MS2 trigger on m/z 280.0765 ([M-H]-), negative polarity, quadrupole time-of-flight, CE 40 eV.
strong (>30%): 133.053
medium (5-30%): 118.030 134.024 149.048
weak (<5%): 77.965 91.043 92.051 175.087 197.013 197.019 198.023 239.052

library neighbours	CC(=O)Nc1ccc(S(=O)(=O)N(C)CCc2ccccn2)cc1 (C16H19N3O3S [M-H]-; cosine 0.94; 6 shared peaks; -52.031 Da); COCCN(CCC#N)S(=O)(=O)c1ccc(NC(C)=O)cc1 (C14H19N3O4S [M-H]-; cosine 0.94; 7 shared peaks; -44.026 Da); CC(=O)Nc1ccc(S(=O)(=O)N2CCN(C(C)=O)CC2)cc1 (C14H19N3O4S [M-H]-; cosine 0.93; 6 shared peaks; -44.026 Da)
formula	C12H15N3O3S
smiles	CC(=O)Nc1ccc(S(=O)(=O)NC(C)CC#N)cc1
